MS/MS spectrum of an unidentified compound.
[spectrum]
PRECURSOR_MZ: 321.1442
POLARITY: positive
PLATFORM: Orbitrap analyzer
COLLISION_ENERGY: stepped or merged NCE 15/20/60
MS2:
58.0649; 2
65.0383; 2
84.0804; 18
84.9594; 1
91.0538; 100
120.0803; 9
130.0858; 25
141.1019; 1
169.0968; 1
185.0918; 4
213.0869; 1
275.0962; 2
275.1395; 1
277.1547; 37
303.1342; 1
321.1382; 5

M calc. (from [M+H]+): 321.1442 - 1.0073 = 320.1369 Da
5 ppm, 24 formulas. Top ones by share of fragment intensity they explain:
C16H20N2O5 -0.9 ppm, 98%
C9H20N8O3S -3.1 ppm, 98%
C13H21FN2O6 -4.5 ppm, 98%
Fragment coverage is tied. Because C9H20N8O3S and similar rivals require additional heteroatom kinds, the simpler C16H20N2O5 is chosen (-0.9 ppm; RDBE 8).
Key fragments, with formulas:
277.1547 C15H21N2O3+, loss of carbon dioxide (CO2)
130.0858 C6H12NO2+, loss of C10H9NO3
120.0803 C8H10N+, loss of C8H11NO5
91.0538 C7H7+, loss of C9H14N2O5; benzyl/tropylium
84.0804 C5H10N+, loss of C11H11NO5
What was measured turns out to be CC1(C(=O)O)CCCN1C(=O)CNC(=O)OCc1ccccc1, i.e. C16H20N2O5.
